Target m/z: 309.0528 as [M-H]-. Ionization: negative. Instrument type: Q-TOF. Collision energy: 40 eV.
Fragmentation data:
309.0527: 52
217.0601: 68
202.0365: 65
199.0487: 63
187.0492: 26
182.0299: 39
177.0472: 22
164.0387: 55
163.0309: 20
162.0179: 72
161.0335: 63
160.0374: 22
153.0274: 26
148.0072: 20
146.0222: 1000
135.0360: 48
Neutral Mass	310.0599
Precursor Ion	C11H12F3N2O3S-
Fragments	164.0387 C5H10NO3S-, 146.0222 C6H3F3N-
Formula	C11H13F3N2O3S
Rdbe	5
Groups	sulfonamide, pyridine, trifluoromethyl
Smiles	N(C1(C)CCOC1)S(=O)(=O)c1cccnc1C(F)(F)F
